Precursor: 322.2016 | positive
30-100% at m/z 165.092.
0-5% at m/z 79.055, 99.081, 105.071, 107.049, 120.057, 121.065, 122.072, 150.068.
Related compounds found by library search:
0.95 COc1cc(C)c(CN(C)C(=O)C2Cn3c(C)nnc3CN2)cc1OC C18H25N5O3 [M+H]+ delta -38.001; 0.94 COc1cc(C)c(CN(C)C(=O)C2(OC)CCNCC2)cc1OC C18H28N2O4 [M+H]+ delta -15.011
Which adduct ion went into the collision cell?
[M+H]+
Mass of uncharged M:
321.1940
Chemical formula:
C18H27NO4
Which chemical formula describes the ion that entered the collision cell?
C18H28NO4+
Annotated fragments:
165.092 C10H13O2+, 150.068 C9H10O2+, 121.065 C8H9O+
Structure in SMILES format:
O(C)c1cc(C)c(CN(C)C(=O)C2(O)CCCCC2)cc1OC
Give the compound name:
N-[(4,5-dimethoxy-2-methylphenyl)methyl]-1-hydroxy-N-methylcyclohexane-1-carboxamide
Which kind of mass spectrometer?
Bruker timsTOF Pro 2
Collision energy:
40 eV
CCS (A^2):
181.0
